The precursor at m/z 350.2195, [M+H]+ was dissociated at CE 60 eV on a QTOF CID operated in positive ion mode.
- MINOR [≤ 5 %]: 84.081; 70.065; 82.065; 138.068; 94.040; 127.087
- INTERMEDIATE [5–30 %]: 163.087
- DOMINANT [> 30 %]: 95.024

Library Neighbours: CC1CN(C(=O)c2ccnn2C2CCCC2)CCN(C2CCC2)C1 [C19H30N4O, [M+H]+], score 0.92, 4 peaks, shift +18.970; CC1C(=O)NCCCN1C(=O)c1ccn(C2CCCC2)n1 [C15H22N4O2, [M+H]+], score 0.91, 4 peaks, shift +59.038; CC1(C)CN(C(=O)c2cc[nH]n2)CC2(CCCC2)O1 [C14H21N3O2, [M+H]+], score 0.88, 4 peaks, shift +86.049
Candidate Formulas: C17H27N5O3 (+2.4 ppm), C16H32ClN3O3 (-2.9 ppm), C17H30ClF2N3 (+7.4 ppm), C14H28F5N3O (-8.7 ppm); 19 CHNOPSFCl formulas within 10 ppm
Formula: C17H27N5O3
Name: 2-({[4-(1-cyclopentyl-1H-pyrazole-3-carbonyl)morpholin-2-yl]methyl}(methyl)amino)acetamide
Smiles: C1CCC(n2ccc(C(=O)N3CCOC(CN(C)CC(N)=O)C3)n2)C1
